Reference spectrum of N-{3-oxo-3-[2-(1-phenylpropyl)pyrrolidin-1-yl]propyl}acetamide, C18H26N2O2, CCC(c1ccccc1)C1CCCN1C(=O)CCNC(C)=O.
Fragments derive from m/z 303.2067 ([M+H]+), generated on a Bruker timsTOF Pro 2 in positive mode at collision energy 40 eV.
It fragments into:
72.0453	15	C3H6NO+
91.0550	100	C7H7+
95.0867	8	C7H11+
105.0706	24	C8H9+
114.0557	23	C5H8NO2+
117.0707	56	C9H9+
119.0862	11	C9H11+
131.0862	55	C10H11+
145.1017	10	C11H13+
173.1339	3	C13H17+
190.1599	76	C13H20N+
244.1701	15	C16H22NO+
